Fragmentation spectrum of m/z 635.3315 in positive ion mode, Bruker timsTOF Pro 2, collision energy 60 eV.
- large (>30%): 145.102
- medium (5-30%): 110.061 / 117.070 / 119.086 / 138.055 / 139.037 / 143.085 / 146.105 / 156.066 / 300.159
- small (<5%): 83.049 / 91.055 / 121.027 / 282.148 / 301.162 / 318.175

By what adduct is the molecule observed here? [2M+H]+. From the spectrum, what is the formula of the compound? C18H23NO4. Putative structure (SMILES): c1ccccc1C1(C)CC(NC(=O)C2=CC(O)C(O)C(O)C2)C1. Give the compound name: (3R,4S,5R)-3,4,5-trihydroxy-N-(3-methyl-3-phenylcyclobutyl)cyclohex-1-ene-1-carboxamide.
